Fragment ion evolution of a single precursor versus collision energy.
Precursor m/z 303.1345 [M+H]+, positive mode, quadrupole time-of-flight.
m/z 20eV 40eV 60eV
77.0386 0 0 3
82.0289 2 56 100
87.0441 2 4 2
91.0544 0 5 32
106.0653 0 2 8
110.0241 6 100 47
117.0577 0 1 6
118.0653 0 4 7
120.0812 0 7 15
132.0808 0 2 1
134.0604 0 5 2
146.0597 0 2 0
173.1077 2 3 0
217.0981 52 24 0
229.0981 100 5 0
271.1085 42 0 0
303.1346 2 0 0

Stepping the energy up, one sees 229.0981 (C13H13N2O2+) lose its lead to 82.0289 (C4H4NO+).
Formula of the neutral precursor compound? C16H18N2O4. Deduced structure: COC(=O)CCN(C(=O)c1cc(C)no1)c1ccccc1C.
